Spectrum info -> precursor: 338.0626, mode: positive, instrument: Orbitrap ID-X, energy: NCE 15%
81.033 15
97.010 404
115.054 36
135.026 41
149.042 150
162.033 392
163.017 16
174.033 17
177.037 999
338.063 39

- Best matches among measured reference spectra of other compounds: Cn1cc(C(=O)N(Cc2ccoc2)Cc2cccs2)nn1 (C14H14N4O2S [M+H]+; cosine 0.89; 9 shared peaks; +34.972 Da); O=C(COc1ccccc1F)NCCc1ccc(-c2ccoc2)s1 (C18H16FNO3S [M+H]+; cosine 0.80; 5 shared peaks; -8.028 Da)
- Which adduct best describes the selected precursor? [M+H]+
- Possible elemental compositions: C14H15N3O3S2 (-0.5 ppm), C8H14F3N3O6S (-0.6 ppm), C14H9F6NO2 (+4.7 ppm); 50 CHNOPSFCl formulas within 5 ppm
- Molecular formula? C14H15N3O3S2
- What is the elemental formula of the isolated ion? C14H16N3O3S2+
- Propose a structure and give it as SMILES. Cn1cnc(S(=O)(=O)N(Cc2ccoc2)Cc2cccs2)c1
